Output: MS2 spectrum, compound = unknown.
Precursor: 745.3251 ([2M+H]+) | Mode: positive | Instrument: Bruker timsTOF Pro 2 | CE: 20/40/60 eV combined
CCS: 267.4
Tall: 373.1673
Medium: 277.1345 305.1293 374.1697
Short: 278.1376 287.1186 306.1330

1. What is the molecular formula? C22H20N4O2
2. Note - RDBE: 15
3. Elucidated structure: O=C(c1ccc(Cn2ccnc2)cc1)N1CCC2(C1)C(=O)Nc1ccccc12
